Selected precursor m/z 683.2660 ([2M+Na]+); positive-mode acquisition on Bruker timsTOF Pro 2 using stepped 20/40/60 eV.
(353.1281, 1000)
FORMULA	C18H19FN2O3
